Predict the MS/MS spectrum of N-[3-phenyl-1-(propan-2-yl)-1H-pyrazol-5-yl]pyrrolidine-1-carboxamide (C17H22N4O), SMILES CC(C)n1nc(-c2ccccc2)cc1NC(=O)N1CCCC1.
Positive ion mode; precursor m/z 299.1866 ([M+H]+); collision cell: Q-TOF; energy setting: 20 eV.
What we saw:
m/z (Th),INTENSITY
72.082,4
186.067,32
228.114,100
257.140,40
299.187,38
